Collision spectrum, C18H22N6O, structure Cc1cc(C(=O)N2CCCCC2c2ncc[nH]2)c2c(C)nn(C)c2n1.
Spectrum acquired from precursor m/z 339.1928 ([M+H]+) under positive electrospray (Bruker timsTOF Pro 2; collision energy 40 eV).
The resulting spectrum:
# peak_mz|Height|ion
84.081|9|C5H10N+
107.061|2|C6H7N2+
119.061|2|C7H7N2+
135.092|10|C8H11N2+
160.088|100|C9H10N3+
188.082|51|C10H10N3O+
Ion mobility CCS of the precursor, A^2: 185.1
